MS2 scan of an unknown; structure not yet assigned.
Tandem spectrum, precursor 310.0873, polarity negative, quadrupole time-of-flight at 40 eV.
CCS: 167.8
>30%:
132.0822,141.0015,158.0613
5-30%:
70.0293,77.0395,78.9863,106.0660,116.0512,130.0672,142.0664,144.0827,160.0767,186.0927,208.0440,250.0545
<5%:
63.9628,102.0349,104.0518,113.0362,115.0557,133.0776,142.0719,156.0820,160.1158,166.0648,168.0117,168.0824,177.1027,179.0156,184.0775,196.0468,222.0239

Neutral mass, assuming [M-H]-: 310.0873 + 1.0073 = 311.0946 Da.
Neutral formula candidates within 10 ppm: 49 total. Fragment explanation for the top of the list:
C12H15FN5O2P -0.5 ppm, 98%
C13H17N3O4S +1.9 ppm, 98%
C9H16F2N5O3P -4.2 ppm, 96%
C11H14FN7OS -6.0 ppm, 95%
Result: C13H17N3O4S (+1.9 ppm, RDBE 7). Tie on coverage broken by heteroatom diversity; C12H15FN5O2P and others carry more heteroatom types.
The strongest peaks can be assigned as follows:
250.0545 C12H12NO3S-, loss of CH4N2O
186.0927 C12H12NO-, loss of CH4N2O3S
158.0613 C10H8NO-, loss of C3H8N2O3S
142.0664 C10H8N-, loss of C3H8N2O4S
141.0015 C6H5O2S-, loss of C7H11N3O2
132.0822 C9H10N-, loss of C4H6N2O4S
130.0672 C9H8N-, loss of C4H8N2O4S
77.0395 C6H5-, loss of C7H11N3O4S
70.0293 C3H4NO-, loss of C10H12N2O3S
Fragmentation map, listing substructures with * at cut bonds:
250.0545 *C(=O)CCN1CCS(=O)(=O)c2ccccc2C1
141.0015 *c1ccccc1S(*)(=O)=O
77.0395 *c1ccccc1*
70.0293 *CCC(=O)N*
Verdict: [3-(1,1-dioxo-2,3,4,5-tetrahydro-1lambda6,4-benzothiazepin-4-yl)propanoyl]urea, formula C13H17N3O4S, SMILES NC(=O)NC(=O)CCN1CCS(=O)(=O)c2ccccc2C1.
